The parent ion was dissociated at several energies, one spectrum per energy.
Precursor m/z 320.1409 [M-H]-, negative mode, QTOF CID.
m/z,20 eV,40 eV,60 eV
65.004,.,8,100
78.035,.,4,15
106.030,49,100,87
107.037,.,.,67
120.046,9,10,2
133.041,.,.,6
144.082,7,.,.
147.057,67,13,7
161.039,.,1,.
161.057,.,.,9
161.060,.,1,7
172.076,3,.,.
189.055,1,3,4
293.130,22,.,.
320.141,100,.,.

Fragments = 293.130 C18H17N2O2-; 147.057 C8H7N2O-
Formula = C19H19N3O2
Smiles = Cc1cc(C(=O)NCc2ccc3c(c2)CCC3)c2c(C)noc2n1
